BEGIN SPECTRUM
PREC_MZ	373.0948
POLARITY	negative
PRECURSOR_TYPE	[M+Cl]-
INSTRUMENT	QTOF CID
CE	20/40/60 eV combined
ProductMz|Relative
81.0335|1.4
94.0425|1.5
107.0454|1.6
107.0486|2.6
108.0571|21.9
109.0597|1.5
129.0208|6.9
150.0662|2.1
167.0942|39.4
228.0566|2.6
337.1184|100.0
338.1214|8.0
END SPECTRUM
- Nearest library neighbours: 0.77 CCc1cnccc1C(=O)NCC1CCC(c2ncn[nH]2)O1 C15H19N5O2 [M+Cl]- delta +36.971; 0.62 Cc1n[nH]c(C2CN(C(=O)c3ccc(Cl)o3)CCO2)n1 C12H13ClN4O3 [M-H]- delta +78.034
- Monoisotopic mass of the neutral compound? 338.1258
- Which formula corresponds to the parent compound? C14H19ClN6O2
- Looking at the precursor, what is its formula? C14H19Cl2N6O2-
- Which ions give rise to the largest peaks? 337.1184 C14H18ClN6O2-, 167.0942 C7H11N4O-, 108.0571 C5H6N3-
- Substructure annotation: amide, pyrazole, aryl chloride
- Which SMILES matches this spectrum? Cc1nn(CC(=O)NCC2CCC(c3ncn[nH]3)O2)c(C)c1Cl
